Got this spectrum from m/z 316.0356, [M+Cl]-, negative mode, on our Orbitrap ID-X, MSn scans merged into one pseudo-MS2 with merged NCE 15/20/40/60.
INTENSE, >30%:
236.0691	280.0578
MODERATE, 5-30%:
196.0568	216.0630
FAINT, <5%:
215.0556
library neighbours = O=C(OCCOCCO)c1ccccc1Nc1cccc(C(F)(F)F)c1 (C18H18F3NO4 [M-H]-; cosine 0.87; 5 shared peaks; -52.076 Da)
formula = C14H10F3NO2
fragments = 280.0578 C14H9F3NO2-; 236.0691 C13H9F3N-; 216.0630 C13H8F2N-; 215.0556 C13H7F2N-; 196.0568 C13H7FN-
groups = carboxylic acid, aniline nitrogen, benzene ring, trifluoromethyl
smiles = O=C(O)c1ccc(Nc2ccc(C(F)(F)F)cc2)cc1
